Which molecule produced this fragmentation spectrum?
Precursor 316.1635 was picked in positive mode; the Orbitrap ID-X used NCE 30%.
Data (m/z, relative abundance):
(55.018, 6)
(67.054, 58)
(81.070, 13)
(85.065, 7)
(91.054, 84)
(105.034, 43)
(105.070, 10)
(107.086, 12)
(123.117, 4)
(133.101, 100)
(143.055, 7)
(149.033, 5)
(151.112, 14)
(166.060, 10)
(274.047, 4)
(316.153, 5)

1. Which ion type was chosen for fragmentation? [M+H]+
2. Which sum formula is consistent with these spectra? C15H20F3N3O
3. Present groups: amide; imidazole; trifluoromethyl
4. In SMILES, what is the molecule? O=C(NCc1ncc(C(F)(F)F)[nH]1)C1CC1C1CCCCC1
